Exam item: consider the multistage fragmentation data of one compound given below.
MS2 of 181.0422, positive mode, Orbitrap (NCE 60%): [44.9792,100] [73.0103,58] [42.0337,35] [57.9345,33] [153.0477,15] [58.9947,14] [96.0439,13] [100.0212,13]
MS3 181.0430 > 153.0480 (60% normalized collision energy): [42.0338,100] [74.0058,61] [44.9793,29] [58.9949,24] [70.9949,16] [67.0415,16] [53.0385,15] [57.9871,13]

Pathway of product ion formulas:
C8H9N2OS+ -(CO)-> C7H9N2S+
1. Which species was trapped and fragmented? [M+H-H2O]+
2. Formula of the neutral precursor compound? C8H10N2O2S
3. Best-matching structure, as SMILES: Cc1nsc(NC2CC2)c1C(=O)O
